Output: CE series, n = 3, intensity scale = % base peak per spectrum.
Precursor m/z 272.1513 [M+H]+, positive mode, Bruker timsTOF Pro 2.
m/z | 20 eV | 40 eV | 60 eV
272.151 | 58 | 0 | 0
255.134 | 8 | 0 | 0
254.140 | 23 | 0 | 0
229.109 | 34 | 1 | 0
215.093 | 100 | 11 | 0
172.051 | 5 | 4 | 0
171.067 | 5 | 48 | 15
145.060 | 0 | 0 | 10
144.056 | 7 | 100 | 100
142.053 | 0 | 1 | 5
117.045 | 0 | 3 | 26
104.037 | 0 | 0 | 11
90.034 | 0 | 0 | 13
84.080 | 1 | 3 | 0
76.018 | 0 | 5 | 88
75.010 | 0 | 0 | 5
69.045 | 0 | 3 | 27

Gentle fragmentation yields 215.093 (C11H11N4O+) as the main ion, while stronger fragmentation makes 144.056 (C8H6N3+) the main ion.
For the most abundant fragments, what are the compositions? 254.140 C14H16N5+; 229.109 C12H13N4O+; 215.093 C11H11N4O+; 171.067 C9H7N4+; 144.056 C8H6N3+; 117.045 C7H5N2+; 104.037 C6H4N2+; 90.034 C6H4N+
Molecular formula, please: C14H17N5O
SMILES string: c1ccn(-c2ccnc(C(=O)N3CCNC(C)C3)c2)n1
